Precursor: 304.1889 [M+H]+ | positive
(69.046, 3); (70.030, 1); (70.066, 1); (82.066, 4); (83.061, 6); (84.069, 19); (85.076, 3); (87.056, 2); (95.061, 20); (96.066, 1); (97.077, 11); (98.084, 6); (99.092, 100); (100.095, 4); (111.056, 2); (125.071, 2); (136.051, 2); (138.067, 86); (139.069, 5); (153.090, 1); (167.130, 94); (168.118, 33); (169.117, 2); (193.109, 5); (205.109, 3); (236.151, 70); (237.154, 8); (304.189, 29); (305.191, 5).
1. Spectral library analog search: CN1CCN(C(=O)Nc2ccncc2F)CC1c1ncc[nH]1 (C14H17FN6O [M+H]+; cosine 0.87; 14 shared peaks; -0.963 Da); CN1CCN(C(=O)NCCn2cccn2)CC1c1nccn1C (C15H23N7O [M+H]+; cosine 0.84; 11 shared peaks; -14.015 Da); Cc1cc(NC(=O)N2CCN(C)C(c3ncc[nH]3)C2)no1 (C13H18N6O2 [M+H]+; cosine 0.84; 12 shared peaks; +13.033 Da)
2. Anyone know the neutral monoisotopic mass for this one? 303.1808
3. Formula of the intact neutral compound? C14H21N7O
4. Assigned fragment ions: 236.151 C11H18N5O+; 167.130 C8H15N4+; 138.067 C6H8N3O+; 99.092 C5H11N2+; 97.077 C5H9N2+; 95.061 C5H7N2+; 84.069 C4H8N2+; 83.061 C4H7N2+
5. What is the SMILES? CN1CCN(C(=O)NCCn2cccn2)CC1c1ncc[nH]1
6. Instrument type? Bruker timsTOF Pro 2
7. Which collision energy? stepped 20/40/60 eV
8. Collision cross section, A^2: 167.1
